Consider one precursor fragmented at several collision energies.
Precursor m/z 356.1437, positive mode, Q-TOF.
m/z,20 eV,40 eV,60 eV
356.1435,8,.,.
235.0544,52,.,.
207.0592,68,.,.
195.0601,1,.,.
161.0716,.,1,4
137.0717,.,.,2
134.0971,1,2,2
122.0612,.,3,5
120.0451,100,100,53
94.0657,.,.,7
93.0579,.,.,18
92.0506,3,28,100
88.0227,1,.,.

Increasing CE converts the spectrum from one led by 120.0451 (C7H6NO+) to one led by 92.0506 (C6H6N+).
1. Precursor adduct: [M+H]+
2. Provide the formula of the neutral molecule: C19H21N3O2S
3. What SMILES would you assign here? C1(C(=O)Nc2ccc(C)c(C)c2)CSCN1C(=O)c1ccc(C)nc1
